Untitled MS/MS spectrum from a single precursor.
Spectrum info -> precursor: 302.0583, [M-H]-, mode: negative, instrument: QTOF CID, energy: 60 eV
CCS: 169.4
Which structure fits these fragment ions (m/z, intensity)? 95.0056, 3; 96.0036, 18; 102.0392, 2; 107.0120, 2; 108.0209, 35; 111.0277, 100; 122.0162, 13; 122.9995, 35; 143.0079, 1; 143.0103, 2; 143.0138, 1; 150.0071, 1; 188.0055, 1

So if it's [M-H]-, the molecule itself is 302.0583 + 1.0073 = 303.0656 Da.
55 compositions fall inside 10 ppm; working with C12H12F3N3OS (+0.9 ppm; RDBE 7).
Candidate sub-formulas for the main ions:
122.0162 C5HFN3-, loss of C7H10F2OS
111.0277 C6H7S-, loss of C6H4F3N3O
108.0209 C4H2N3O-, loss of C8H9F3S
Give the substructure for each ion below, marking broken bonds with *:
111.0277 *c1ccc(CC)s1
108.0209 *C(=O)Nc1cnn(*)c1
It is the C12H12F3N3OS compound drawn as CCc1ccc(C(=O)Nc2cnn(CC(F)(F)F)c2)s1.
